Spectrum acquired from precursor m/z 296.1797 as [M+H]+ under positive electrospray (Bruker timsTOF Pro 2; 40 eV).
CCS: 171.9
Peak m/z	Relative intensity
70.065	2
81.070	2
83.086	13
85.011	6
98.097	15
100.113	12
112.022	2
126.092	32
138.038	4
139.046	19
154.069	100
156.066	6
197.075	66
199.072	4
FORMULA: C15H25N3OS
GROUPS: urea; piperidine; thiazole
SMILES: CC(C)c1nc(CCNC(=O)N2CCCCC2C)cs1
NAME: 2-methyl-N-{2-[2-(propan-2-yl)-1,3-thiazol-4-yl]ethyl}piperidine-1-carboxamide
